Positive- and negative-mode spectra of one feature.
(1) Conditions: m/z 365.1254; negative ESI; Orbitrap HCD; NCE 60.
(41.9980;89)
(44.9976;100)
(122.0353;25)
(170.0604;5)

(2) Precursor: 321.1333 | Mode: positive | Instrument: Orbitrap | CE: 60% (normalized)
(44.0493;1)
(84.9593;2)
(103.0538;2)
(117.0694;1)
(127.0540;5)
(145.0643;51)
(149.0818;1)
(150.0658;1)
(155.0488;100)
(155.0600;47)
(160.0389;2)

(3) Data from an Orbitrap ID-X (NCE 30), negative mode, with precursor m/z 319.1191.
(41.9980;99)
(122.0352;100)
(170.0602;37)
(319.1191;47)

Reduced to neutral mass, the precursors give 320.1272 from 365.1254 as [M+HCOO]-, 320.1260 from 321.1333 as [M+H]+, 320.1264 from 319.1191 as [M-H]-.
formula: C18H16N4O2
fragments: from the [M-H]- precursor, 41.9980 CNO-
name: N-[2-(2-naphthoylamino)ethyl]-2-pyrazinecarboxamide
smiles: O=C(NCCNC(=O)c1cnccn1)c1ccc2ccccc2c1
